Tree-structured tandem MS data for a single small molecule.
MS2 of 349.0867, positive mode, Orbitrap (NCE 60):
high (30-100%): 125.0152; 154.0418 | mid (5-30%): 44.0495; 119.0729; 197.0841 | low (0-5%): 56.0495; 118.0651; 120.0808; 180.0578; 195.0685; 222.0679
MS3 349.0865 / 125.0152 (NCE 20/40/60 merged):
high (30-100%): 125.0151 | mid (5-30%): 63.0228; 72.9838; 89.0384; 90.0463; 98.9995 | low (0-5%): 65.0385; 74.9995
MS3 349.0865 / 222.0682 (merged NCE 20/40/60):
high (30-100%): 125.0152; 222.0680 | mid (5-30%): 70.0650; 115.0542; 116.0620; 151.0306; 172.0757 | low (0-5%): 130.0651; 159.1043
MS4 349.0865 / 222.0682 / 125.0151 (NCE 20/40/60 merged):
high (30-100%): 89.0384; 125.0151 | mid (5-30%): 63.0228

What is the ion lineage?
C18H19Cl2N2O+, minus C11H13ClN2O gives C7H6Cl+
C18H19Cl2N2O+, minus C6H6ClN gives C12H13ClNO+, minus C5H7NO gives C7H6Cl+
Question: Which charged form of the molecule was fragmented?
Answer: [M+H]+
Question: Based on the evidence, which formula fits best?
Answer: C18H18Cl2N2O
Question: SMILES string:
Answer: O=C(Cc1ccc(Cl)cc1)N1CCN(c2ccc(Cl)cc2)CC1
